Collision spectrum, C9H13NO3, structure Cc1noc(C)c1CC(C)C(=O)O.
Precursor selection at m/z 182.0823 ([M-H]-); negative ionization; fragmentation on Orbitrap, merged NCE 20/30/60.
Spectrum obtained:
[41.003,3] <C2HO->
[58.029,3]
[71.050,2] <C4H7O->
[73.029,3] <C3H5O2->
[85.029,3] <C4H5O2->
[85.065,11]
[96.045,3] <C5H6NO->
[97.029,7]
[97.065,14]
[99.045,3]
[113.061,3]
[120.082,4] <C8H10N->
[123.045,2]
[126.032,7]
[138.092,8] <C8H12NO->
[141.055,12]
[182.082,100] <C9H12NO3->
